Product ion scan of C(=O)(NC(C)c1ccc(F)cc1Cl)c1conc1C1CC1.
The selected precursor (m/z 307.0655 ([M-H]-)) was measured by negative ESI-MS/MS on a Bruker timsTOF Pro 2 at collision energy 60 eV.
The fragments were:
176.051 115
160.020 627
146.019 124
136.020 999
133.045 137
110.025 520
108.045 136
68.014 135 C3H2NO-
CCS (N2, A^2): 170.0
